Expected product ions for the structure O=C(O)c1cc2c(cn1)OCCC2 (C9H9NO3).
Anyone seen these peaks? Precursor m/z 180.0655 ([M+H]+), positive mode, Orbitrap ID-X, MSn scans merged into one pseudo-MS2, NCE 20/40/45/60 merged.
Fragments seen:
over 30%: 152.0705 180.0657
5 to 30%: 77.0385 79.0541 95.0490 124.0393
up to 5%: 56.0494 68.0130 68.9970 96.0443 134.0600
